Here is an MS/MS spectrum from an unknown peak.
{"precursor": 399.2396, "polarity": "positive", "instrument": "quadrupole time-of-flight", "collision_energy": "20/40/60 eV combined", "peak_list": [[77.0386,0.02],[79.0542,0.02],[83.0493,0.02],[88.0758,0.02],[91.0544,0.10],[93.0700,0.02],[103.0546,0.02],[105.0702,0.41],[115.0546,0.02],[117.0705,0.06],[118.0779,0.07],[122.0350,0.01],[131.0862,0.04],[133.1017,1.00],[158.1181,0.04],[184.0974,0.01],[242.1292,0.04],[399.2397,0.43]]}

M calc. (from [M+H]+): 399.2396 - 1.0073 = 398.2323 Da
Considering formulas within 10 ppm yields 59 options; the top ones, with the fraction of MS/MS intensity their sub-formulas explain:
C22H30N4O3 +1.3 ppm, 100%
C19H31FN4O4 -1.5 ppm, 98%
C16H31N8O2P +3.9 ppm, 100%
Coverage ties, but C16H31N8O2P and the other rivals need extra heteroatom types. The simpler C22H30N4O3 is right (+1.3 ppm; RDBE 10).
Consistent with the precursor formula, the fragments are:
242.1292 C14H16N3O+, loss of C8H15NO2
158.1181 C8H16NO2+, loss of C14H15N3O
133.1017 C10H13+, loss of C12H18N4O3
131.0862 C10H11+, loss of C12H20N4O3
118.0779 C9H10+, loss of C13H21N4O3
117.0705 C9H9+, loss of C13H22N4O3
105.0702 C8H9+, loss of C14H22N4O3
91.0544 C7H7+, loss of C15H24N4O3; benzyl/tropylium
Fragment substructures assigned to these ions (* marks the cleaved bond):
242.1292 *C(=O)Nc1ccnn1Cc1ccc(C(C)C)cc1
158.1181 *N1CC(C)OC2(CCOC2)C1
133.1017 *Cc1ccc(C(C)C)cc1
131.0862 *Cc1ccc(C(C)C)cc1
Conclusion: 7-methyl-N-(1-{[4-(propan-2-yl)phenyl]methyl}-1H-pyrazol-5-yl)-2,6-dioxa-9-azaspiro[4.5]decane-9-carboxamide, C22H30N4O3, CC1CN(C(=O)Nc2ccnn2Cc2ccc(C(C)C)cc2)CC2(CCOC2)O1.
